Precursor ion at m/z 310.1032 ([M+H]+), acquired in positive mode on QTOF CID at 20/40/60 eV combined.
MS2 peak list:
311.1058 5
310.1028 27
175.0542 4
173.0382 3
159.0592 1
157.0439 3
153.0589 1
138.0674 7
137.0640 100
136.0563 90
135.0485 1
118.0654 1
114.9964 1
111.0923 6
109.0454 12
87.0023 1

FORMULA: C14H16FN3O2S
SMILES: CC(C)n1cnc(S(=O)(=O)N2CCc3c(F)cccc32)c1
